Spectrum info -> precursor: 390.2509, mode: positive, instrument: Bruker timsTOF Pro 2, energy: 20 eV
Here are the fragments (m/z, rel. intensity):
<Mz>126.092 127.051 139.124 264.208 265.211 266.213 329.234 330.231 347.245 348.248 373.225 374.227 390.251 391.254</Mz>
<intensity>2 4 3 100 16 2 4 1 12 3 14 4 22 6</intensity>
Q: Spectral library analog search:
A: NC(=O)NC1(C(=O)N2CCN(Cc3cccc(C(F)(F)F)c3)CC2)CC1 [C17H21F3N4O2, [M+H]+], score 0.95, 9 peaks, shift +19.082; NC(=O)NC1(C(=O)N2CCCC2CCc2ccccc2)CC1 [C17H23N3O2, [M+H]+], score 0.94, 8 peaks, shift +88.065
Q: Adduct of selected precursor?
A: [M+H]+
Q: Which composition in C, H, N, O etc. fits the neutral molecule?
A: C20H31N5O3
Q: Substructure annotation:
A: amide, urea, piperidine
Q: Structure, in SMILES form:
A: NC(=O)NC1(C(=O)N2CCCC(Cc3nc(C4CCCCCC4)no3)C2)CC1
Q: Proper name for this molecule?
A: (1-{3-[(3-cycloheptyl-1,2,4-oxadiazol-5-yl)methyl]piperidine-1-carbonyl}cyclopropyl)urea
